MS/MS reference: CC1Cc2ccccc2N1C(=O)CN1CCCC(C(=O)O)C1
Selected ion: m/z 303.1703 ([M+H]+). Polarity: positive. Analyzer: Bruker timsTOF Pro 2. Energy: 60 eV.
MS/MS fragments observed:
1) m/z: 71.050 | y: 3 | assignment: C4H7O+
2) m/z: 74.060 | y: 2 | assignment: C3H8NO+
3) m/z: 81.034 | y: 8 | assignment: C5H5O+
4) m/z: 84.081 | y: 13 | assignment: C5H10N+
5) m/z: 96.081 | y: 12 | assignment: C6H10N+
6) m/z: 99.044 | y: 68 | assignment: C5H7O2+
7) m/z: 114.092 | y: 9 | assignment: C6H12NO+
8) m/z: 124.075 | y: 7 | assignment: C7H10NO+
9) m/z: 142.087 | y: 100 | assignment: C7H12NO2+
